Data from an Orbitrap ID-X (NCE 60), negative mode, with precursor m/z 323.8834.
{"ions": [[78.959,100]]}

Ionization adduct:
[M-H]-
Theoretical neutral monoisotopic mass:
324.8906
Write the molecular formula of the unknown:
C8H6BrClNO4P
Any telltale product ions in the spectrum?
78.959 = metaphosphate
Moieties:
phosphate, benzene ring, indole, aryl chloride, aryl bromide
Propose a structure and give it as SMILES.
c12c(OP(=O)(O)O)c[nH]c1ccc(Br)c2Cl
